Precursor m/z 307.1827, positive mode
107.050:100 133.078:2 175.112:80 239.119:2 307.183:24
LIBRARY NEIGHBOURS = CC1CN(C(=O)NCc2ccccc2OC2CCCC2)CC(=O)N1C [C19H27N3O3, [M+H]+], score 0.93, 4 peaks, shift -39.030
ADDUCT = [M+H]+
CANDIDATE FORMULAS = C19H27ClO (+1.2 ppm), C16H28ClFO2 (-2.5 ppm), C17H23FN2O2 (+3.5 ppm); 21 CHNOPSFCl formulas within 10 ppm
FORMULA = C17H23FN2O2
FRAGMENTS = 175.112 C12H15O+
SMILES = NC(=O)C1CC(F)CN1Cc1ccccc1OC1CCCC1
NAME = (2S,4R)-1-{[2-(cyclopentyloxy)phenyl]methyl}-4-fluoropyrrolidine-2-carboxamide
INSTRUMENT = Bruker timsTOF Pro 2
COLLISION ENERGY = 20 eV
CCS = 168.0
